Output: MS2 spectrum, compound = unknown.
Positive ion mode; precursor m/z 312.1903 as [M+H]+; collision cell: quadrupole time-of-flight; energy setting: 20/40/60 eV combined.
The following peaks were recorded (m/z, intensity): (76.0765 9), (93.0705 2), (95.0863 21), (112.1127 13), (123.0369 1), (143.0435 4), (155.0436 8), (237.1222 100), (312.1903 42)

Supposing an [M+H]+ ion, M works out to 312.1903 - 1.0073 = 311.1830 Da.
Within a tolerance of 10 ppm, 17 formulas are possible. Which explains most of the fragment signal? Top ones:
C14H28F2NO2P +1.5 ppm, 100%
C13H24F3N3O2 +3.1 ppm, 100%
C11H21N9O2 +3.9 ppm, 99%
C13H27F2N3OS -4.1 ppm, 100%
On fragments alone C13H24F3N3O2 and C14H28F2NO2P are a draw. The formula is C13H24F3N3O2 (+3.1 ppm, RDBE 2).
Proposed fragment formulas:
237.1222 C10H16F3N2O+, loss of C3H9NO
155.0436 C4H6F3N2O+, loss of C9H19NO
143.0435 C3H6F3N2O+, loss of C10H19NO
112.1127 C7H14N+, loss of C6H11F3N2O2
95.0863 C7H11+, loss of C6H14F3N3O2
76.0765 C3H10NO+, loss of C10H15F3N2O
What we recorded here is 1-({1-[(2-hydroxyethyl)(methyl)amino]cyclohexyl}methyl)-3-(2,2,2-trifluoroethyl)urea, with formula C13H24F3N3O2 and SMILES CN(CCO)C1(CNC(=O)NCC(F)(F)F)CCCCC1.
